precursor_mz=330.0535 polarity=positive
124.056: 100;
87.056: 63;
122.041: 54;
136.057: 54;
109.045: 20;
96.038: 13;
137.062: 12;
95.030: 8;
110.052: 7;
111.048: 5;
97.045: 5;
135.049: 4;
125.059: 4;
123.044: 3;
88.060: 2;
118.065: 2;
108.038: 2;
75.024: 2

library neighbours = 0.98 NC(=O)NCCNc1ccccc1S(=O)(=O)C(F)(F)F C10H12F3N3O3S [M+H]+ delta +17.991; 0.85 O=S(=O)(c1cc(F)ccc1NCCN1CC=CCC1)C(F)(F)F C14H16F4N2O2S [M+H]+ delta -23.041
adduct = [M+H]+
neutral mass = 329.0457
candidate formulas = C9H12N7O3PS (+0.7 ppm), C10H11F4N3O3S (+1.5 ppm), C18H8ClN5 (-1.8 ppm), C8H13F5NO5P (+3.3 ppm), C11H10F2N5O3P (-8.2 ppm); 87 CHNOPSFCl formulas within 10 ppm
formula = C10H11F4N3O3S
precursor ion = C10H12F4N3O3S+
fragments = 122.041 C7H5FN+, 95.030 C6H4F+, 87.056 C3H7N2O+
smiles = NC(=O)NCCNc1ccc(F)cc1S(=O)(=O)C(F)(F)F
instrument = Bruker timsTOF Pro 2
collision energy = 60 eV
ccs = 160.8
